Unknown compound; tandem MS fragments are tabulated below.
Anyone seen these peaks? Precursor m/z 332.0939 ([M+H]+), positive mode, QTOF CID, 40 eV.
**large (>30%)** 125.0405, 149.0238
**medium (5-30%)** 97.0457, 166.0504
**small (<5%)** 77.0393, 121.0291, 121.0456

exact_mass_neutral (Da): 331.0856. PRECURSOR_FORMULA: C17H15FNO5+. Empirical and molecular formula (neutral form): C17H14FNO5. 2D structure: O=C(O)CC(NC(=O)c1cccc2c1OCO2)c1ccc(F)cc1.
